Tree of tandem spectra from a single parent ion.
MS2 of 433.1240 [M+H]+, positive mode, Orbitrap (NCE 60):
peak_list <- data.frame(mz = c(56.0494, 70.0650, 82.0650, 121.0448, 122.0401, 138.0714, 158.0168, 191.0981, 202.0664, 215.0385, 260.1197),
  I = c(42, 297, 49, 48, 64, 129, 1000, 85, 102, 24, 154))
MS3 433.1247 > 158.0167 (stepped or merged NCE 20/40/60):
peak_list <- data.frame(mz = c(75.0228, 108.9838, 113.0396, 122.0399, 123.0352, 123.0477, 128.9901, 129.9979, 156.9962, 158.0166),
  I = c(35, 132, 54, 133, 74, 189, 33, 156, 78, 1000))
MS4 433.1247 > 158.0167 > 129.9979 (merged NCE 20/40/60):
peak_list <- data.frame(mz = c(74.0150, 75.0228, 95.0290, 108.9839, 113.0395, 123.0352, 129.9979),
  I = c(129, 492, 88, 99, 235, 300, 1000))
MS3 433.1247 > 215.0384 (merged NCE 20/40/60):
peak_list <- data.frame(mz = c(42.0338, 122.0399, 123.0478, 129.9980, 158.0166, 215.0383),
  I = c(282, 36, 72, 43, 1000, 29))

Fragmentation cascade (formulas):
C21H20ClF2N4O2+ -(C14H14FN3O2)-> C7H6ClFN+ -(CH2N)-> C6H4ClF+
C21H20ClF2N4O2+ -(C12H11FN2O)-> C9H9ClFN2O+
Formula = C21H19ClF2N4O2
Smiles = O=C(CN1CCC2(CC1)N=C(c1cccc(F)c1)C(=O)N2)Nc1ccc(F)c(Cl)c1
